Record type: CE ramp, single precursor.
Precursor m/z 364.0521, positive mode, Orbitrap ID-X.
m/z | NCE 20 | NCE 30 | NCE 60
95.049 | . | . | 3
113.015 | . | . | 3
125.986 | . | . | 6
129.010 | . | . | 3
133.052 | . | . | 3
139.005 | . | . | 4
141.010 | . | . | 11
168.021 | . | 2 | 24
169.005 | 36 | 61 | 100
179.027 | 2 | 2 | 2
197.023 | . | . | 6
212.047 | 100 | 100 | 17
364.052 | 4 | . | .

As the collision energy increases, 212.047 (C10H11ClNO2+) gives way to 169.005 (C8H6ClO2+) as the dominant ion.
Adduct: [M+H]+
Formula: C16H14ClN3O3S
Smiles: COc1cc(Cl)ccc1C(=O)NCCn1cnc2ccsc2c1=O
